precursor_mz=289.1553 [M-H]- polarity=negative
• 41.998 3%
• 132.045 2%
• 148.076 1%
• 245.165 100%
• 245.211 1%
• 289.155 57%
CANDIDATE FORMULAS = C14H24F2N2S (-0.9 ppm), C11H23ClN6O (+1.3 ppm), C16H22N2O3 (-1.6 ppm), C16H25ClF2 (+4.5 ppm); 8 CHNOPSFCl formulas within 5 ppm
FORMULA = C16H22N2O3
FRAGMENTS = 245.165 C15H21N2O-; 41.998 CNO-
DIAGNOSTIC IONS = 41.998 = cyanate
SMILES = O=C(CCC1CCCNC1)NCc1ccccc1C(=O)O
INSTRUMENT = Orbitrap ID-X
COLLISION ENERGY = NCE 20/30/60 merged
